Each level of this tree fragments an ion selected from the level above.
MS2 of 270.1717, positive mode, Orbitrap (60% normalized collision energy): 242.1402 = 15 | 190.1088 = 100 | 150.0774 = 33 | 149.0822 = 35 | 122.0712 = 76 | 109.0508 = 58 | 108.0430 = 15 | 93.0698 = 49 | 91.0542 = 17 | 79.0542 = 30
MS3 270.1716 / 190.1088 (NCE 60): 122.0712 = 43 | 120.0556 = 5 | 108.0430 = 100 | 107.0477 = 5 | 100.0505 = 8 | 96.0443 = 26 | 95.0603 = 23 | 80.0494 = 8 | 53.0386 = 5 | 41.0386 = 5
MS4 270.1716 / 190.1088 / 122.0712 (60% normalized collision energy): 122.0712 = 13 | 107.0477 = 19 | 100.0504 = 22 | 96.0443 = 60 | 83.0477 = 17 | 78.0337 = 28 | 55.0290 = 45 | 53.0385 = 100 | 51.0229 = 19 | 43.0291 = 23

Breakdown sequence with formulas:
C15H20N5+, minus C6H8 gives C9H12N5+
{"adduct": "[M+H]+", "formula": "C15H19N5", "smiles": "Cc1nc(NCC2CC3C=CC2CC3)cc2nncn12"}
